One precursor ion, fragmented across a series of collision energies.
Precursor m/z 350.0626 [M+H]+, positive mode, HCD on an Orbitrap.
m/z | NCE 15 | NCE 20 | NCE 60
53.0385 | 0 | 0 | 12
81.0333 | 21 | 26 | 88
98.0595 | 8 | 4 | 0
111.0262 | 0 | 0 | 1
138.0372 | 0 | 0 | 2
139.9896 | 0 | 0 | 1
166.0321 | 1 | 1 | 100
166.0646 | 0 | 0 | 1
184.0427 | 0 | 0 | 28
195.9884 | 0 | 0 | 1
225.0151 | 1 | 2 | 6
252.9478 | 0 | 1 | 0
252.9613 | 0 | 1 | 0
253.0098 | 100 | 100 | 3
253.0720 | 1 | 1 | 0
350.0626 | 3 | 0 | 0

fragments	253.0098 C10H9N2O2S2+; 81.0333 C5H5O+; 53.0385 C4H5+
formula	C15H15N3O3S2
smiles	Cc1sc2nc(SCC(=O)NCc3ccco3)[nH]c(=O)c2c1C
name	2-[(5,6-dimethyl-4-oxo-3,4-dihydrothieno[2,3-d]pyrimidin-2-yl)sulfanyl]-N-(2-furylmethyl)acetamide
